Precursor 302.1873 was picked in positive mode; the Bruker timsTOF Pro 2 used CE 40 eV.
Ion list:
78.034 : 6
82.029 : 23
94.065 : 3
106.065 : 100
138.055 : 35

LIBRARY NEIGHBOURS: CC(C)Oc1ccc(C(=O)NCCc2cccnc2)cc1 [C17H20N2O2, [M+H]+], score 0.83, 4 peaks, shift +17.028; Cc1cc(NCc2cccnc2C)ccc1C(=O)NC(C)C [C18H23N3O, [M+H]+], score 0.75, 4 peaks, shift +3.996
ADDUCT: [M+H]+
FORMULA: C17H23N3O2
SMILES: n1oc(CC)c(C(=O)N(CCC)CCc2ccccn2)c1C
